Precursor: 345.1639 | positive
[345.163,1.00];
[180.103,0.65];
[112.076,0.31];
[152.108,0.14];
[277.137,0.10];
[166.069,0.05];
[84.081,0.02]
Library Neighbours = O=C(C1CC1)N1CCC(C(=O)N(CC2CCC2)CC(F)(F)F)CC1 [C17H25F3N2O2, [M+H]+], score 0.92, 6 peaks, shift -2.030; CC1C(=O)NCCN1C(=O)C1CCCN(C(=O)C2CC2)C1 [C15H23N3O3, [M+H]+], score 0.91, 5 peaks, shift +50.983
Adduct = [M+H]+
Candidate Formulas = C19H24N2O2S (+2.3 ppm), C15H24N2O7 (-5.0 ppm), C14H30FO4PS (-5.9 ppm), C19H21FN2O3 (+8.7 ppm), C16H26Cl2N4 (+9.2 ppm); 64 CHNOPSFCl formulas within 10 ppm
Formula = C19H24N2O2S
Fragments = 277.137 C15H21N2OS+; 180.103 C10H14NO2+; 166.069 C9H12NS+; 152.108 C9H14NO+; 112.076 C6H10NO+
Diagnostic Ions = 84.081 = tetrahydropyridinium (piperidine type)
Groups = amide, thioether, benzene ring, piperidine
Smiles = O=C(C1CC1)N1CCC(C(=O)N2CCCSc3ccccc32)CC1
Instrument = Bruker timsTOF Pro 2
Collision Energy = 20 eV
Ccs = 178.6
